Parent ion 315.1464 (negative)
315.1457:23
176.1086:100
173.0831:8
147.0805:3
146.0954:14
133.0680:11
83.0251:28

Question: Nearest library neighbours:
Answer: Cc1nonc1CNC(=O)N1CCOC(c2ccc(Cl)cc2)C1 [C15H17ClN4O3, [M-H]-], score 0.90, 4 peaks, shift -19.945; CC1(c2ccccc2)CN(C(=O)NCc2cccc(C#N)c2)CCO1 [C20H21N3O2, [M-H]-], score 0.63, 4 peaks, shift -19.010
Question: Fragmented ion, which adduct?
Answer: [M-H]-
Question: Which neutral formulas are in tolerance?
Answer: C16H20N4O3 (+0.4 ppm), C9H20N10OS (-1.7 ppm), C13H21FN4O4 (-3.2 ppm), C9H25N4O6P (+7.9 ppm); 37 CHNOPSFCl formulas within 10 ppm
Question: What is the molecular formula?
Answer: C16H20N4O3
Question: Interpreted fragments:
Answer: 176.1086 C11H14NO-; 147.0805 C10H11O-; 83.0251 C3H3N2O-
Question: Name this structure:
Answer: N-[(4-methyl-1,2,5-oxadiazol-3-yl)methyl]-2-(2-methylphenyl)morpholine-4-carboxamide
Question: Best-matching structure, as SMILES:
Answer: Cc1ccccc1C1CN(C(=O)NCc2nonc2C)CCO1
Question: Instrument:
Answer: Bruker timsTOF Pro 2
Question: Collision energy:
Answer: 20 eV
Question: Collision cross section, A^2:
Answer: 186.8
